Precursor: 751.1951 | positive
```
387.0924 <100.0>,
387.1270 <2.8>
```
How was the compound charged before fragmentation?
[2M+Na]+
Composition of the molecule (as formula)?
C16H20N4O2S2
Precursor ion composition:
C32H40N8NaO4S4+
MS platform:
Bruker timsTOF Pro 2
CE:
60 eV
Collision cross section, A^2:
273.3
